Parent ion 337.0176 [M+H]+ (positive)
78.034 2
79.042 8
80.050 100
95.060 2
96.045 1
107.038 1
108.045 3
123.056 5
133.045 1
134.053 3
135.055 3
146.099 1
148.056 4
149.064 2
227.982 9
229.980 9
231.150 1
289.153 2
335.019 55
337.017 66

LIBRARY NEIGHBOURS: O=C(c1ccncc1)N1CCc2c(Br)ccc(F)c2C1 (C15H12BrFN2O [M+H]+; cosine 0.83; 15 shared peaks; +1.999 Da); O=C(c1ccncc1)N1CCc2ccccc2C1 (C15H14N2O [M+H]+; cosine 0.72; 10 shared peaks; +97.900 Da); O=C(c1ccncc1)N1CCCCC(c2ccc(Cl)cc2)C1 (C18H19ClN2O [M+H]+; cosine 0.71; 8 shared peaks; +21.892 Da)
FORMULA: C14H13BrN2O3
RDBE: 9
SMILES: O=C(OCC(=C)Br)c1ccc(-n2c(C)c[nH]c2=O)cc1
NAME: 2-bromoprop-2-en-1-yl 4-(5-methyl-2-oxo-2,3-dihydro-1H-imidazol-1-yl)benzoate
INSTRUMENT: Bruker timsTOF Pro 2
COLLISION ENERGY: stepped 20/40/60 eV
CCS: 172.8
